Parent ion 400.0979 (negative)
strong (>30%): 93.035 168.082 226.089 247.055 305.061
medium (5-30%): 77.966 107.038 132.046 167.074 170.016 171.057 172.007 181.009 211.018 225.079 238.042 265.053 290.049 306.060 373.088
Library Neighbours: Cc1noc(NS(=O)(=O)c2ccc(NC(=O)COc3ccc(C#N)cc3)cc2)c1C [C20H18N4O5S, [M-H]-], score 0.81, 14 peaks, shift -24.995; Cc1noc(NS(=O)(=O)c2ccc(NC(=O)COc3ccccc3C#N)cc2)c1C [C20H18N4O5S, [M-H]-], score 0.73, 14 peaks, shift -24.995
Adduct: [M-H]-
Neutral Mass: 401.1045
Candidate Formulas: C19H19N3O5S (+1.6 ppm), C15H26F2NO3PS2 (-2.0 ppm), C16H23N3O5S2 (-6.8 ppm), C14H22ClF6NOS (+9.2 ppm); 175 CHNOPSFCl formulas within 10 ppm
Formula: C19H19N3O5S
Fragments: 305.061 C14H13N2O4S-, 290.049 C14H12NO4S-, 226.089 C14H12NO2-, 132.046 C8H6NO-, 93.035 C6H5O-
Rdbe: 12
Smiles: c1cc(S(=O)(=O)Nc2onc(C)c2C)ccc1NC(=O)COc1ccccc1
Instrument: Bruker timsTOF Pro 2
Collision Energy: 40 eV
Ccs: 202.6
